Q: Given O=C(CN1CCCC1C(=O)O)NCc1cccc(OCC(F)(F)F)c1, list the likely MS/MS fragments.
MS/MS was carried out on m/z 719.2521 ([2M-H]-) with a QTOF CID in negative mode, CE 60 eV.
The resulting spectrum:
mz,intensity
110.062,16
126.056,19
154.049,3
293.075,3
295.127,54
341.112,49
359.123,100
Ion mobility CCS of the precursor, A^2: 247.9
